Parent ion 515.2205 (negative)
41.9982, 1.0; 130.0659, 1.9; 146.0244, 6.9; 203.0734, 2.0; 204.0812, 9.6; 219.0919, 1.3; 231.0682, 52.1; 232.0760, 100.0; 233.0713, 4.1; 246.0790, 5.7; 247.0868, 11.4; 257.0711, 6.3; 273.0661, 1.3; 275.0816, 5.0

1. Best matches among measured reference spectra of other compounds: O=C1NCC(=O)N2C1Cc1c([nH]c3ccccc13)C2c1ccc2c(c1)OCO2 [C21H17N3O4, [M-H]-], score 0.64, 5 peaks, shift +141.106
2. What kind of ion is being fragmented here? [M-H]-
3. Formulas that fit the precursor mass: C31H28N6O2 (+0.8 ppm), C24H34F2N2O8 (-1.1 ppm), C16H35ClFN10O4P (+4.8 ppm); 160 CHNOPSFCl formulas within 5 ppm
4. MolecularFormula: C31H28N6O2
5. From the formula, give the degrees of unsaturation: 21
6. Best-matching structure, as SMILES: c12ccccc1c(C1NC(=O)c3ccc(O)cc31)c(CNCc1ccc3ccn(Cc4cn(C)cn4)c3c1)[nH]2
7. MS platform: Orbitrap ID-X
8. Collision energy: NCE 60%
